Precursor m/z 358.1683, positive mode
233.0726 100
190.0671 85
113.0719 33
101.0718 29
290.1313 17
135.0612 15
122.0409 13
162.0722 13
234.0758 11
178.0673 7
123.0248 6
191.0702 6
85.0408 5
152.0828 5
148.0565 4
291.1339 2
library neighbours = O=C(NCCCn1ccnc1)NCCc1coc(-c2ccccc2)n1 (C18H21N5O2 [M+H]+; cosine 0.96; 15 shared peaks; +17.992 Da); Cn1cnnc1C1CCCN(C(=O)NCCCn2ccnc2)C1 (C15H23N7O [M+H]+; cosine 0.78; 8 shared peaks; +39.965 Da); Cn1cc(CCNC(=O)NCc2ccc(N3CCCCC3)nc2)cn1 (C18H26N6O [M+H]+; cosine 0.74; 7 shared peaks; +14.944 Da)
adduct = [M+H]+
neutral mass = 357.1601
formula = C18H20FN5O2
precursor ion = C18H21FN5O2+
fragments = 233.0726 C12H10FN2O2+, 190.0671 C11H9FNO+, 113.0719 C5H9N2O+
groups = urea, benzene ring, imidazole, aryl fluoride
smiles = C(Cc1coc(-c2ccc(F)cc2)n1)NC(=O)NCCCn1ccnc1
instrument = Bruker timsTOF Pro 2
collision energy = 40 eV
ccs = 179.7
